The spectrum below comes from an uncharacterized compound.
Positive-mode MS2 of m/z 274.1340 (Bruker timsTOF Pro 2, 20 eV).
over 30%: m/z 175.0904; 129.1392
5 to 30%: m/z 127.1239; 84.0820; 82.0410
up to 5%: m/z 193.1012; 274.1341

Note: [M+H]+ assumed; M = 274.1340 - 1.0073 = 273.1267 Da.
formula_candidates=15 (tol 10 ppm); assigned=C10H19N5O2S; error=+2.8 ppm; rdbe=4
Explaining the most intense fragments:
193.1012 C7H17N2O2S+, loss of C3H3N3
175.0904 C7H15N2OS+, loss of C3H5N3O
129.1392 C7H17N2+, loss of C3H3N3O2S
127.1239 C7H15N2+, loss of C3H5N3O2S
84.0820 C5H10N+, loss of C5H10N4O2S; tetrahydropyridinium (piperidine type)
82.0410 C3H4N3+, loss of C7H16N2O2S
For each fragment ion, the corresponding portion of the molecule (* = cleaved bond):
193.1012 *S(=O)(=O)N1CCCC(N(C)C)C1
129.1392 *N1CCCC(N(C)C)C1
127.1239 *N1CCCC(N(C)C)C1
82.0410 *c1cnnn1C
Our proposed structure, CN(C)C1CCCN(S(=O)(=O)c2cnnn2C)C1, matches the formula C10H19N5O2S.
